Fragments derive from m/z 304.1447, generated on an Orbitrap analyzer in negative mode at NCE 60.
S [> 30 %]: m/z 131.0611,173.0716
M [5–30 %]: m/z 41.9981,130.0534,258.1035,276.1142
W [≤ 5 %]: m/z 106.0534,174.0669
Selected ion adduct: [M-H]-
Candidate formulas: C11H23N5O3S (-0.6 ppm), C9H17F2N9O (-1.4 ppm), C11H20F5N3O (-2.2 ppm), C19H19N3O (-2.7 ppm), C8H21F2N5O5 (+3.0 ppm); 10 CHNOPSFCl formulas within 5 ppm
Formula: C19H19N3O
Assigned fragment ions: 276.1142 C17H14N3O-; 131.0611 C8H7N2-; 130.0534 C8H6N2-
SMILES: Cc1nc2c(C(=O)NC3(c4ccccc4)CCC3)cccc2[nH]1
